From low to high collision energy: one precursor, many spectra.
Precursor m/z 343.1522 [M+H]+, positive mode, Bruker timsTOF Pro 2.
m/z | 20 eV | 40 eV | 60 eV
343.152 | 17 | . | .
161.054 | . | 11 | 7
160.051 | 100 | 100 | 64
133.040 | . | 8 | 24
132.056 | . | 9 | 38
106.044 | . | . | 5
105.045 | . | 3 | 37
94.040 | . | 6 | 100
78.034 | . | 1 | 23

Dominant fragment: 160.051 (C8H6N3O+) at low energy, 94.040 (C4H4N3+) at high energy.
{"formula": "C16H18N6O3", "smiles": "Cc1noc(C2CN(C(=O)c3cn4nccc4nc3C)CC(C)O2)n1"}
